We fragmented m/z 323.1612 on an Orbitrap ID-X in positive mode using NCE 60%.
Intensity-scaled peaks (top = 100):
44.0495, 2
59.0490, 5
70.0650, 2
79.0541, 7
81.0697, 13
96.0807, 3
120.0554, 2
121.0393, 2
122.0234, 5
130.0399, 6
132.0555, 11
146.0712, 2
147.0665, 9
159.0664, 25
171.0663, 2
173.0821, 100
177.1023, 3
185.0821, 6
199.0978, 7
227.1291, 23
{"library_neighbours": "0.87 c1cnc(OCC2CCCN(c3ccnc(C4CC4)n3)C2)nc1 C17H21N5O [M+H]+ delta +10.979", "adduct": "[M+H]+", "candidate_formulas": "C17H18N6O (-0.9 ppm), C9H22N8O3S (+1.1 ppm), C16H22N2O5 (+3.3 ppm); 18 CHNOPSFCl formulas within 5 ppm", "formula": "C17H18N6O", "smiles": "c1cnc(OCC2CCCN(c3ncnc4ncccc34)C2)nc1"}
